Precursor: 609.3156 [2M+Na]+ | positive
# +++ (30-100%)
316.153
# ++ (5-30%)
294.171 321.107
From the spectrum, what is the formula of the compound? C16H23NO4
For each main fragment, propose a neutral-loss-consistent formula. 316.153 C16H23NNaO4+
MS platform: Bruker timsTOF Pro 2
Which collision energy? 20 eV
Collision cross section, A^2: 242.8
